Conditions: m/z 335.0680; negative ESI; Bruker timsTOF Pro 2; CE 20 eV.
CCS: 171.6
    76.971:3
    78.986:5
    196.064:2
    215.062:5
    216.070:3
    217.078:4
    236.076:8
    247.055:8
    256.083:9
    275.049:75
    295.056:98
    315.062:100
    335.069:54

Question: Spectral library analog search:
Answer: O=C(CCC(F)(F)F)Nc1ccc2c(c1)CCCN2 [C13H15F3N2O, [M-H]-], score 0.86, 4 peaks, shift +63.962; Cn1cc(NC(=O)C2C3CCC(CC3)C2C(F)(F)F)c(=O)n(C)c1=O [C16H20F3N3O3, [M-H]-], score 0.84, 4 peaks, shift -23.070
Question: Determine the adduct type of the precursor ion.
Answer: [M-H]-
Question: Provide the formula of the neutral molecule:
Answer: C13H15F3N2O3S
Question: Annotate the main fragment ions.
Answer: 315.062 C13H13F2N2O3S-; 295.056 C13H12FN2O3S-; 275.049 C13H11N2O3S-; 256.083 C12H11F3N2O-; 247.055 C12H11N2O2S-
Question: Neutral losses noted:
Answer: FH (hydrogen fluoride) to 315.062
Question: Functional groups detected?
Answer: amide; aniline nitrogen; sulfonamide; benzene ring; trifluoromethyl
Question: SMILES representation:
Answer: CS(=O)(=O)N1CCc2c(NC(=O)CCC(F)(F)F)cccc21
